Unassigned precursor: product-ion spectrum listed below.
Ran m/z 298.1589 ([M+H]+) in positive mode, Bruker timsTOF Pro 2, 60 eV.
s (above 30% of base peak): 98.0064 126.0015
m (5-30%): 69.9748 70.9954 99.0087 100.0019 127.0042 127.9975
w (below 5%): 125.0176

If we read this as [M+H]+, the neutral should be 298.1589 - 1.0073 = 297.1516 Da.
Of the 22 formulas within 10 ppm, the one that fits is C14H23N3O2S (+1.8 ppm, RDBE 5).
Annotated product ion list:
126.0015 C5H4NOS+, loss of C9H20N2O
98.0064 C4H4NS+, loss of C10H20N2O2
Give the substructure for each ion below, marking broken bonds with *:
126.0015 *C(=O)c1cc(C)sn1
98.0064 *c1cc(C)sn1
Everything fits N-(2,2-dimethylpropyl)-2-methyl-2-[(5-methyl-1,2-thiazol-3-yl)formamido]propanamide, C14H23N3O2S, SMILES Cc1cc(C(=O)NC(C)(C)C(=O)NCC(C)(C)C)ns1.
